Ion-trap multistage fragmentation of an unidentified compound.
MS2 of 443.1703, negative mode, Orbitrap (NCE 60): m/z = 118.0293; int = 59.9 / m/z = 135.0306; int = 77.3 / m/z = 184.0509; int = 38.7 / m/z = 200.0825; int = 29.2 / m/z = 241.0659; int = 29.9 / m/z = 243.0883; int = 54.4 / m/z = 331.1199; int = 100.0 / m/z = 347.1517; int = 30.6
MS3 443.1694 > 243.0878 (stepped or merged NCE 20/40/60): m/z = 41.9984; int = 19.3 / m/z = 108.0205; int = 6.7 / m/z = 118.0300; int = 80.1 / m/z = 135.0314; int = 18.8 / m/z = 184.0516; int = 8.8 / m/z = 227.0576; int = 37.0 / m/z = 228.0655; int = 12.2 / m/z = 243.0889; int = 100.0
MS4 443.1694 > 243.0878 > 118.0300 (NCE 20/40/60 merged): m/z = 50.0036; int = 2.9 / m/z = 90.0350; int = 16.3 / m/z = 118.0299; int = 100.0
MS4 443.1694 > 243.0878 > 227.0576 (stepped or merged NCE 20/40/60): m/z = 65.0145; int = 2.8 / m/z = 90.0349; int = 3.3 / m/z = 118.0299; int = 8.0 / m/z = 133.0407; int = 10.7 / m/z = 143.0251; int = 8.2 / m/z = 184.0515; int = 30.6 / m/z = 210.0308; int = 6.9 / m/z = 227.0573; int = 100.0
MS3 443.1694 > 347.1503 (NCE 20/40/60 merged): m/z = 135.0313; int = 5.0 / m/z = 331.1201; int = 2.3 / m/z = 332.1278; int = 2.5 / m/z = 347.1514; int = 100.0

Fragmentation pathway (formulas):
C23H22F3N4O2- -(C11H11F3)-> C12H11N4O2- -(C5H7N3O)-> C7H4NO-
C23H22F3N4O2- -(C11H11F3)-> C12H11N4O2- -(CH4)-> C11H7N4O2-
C23H22F3N4O2- -(C3H3F3)-> C20H19N4O2-
1. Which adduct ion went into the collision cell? [M-H]-
2. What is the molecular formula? C23H23F3N4O2
3. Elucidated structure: COc1ccc(C2CC(C(F)(F)F)n3ncc(C(=O)NCCc4ccccc4)c3N2)cc1
